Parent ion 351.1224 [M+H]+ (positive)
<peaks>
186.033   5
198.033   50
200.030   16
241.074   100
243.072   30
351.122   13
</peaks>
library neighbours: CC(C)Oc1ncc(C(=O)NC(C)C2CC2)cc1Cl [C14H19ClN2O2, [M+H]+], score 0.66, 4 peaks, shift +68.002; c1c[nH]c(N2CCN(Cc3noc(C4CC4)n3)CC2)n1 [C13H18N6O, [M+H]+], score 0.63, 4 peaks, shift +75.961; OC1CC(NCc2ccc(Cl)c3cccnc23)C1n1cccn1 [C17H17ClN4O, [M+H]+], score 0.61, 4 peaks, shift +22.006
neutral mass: 350.1146
candidate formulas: C16H19ClN4O3 (+1.6 ppm), C11H25ClFN2O5P (-6.4 ppm), C9H15F5N6O3 (+7.3 ppm), C9H24ClN4O6P (+8.4 ppm); 103 CHNOPSFCl formulas within 10 ppm
formula: C16H19ClN4O3
fragments: 241.074 C11H14ClN2O2+; 198.033 C9H9ClNO2+; 186.033 C8H9ClNO2+
smiles: O=C(c1ccoc1Cl)N1CCCN(Cc2noc(C3CC3)n2)CC1
instrument: Bruker timsTOF Pro 2
collision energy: 20 eV
ccs: 177.7
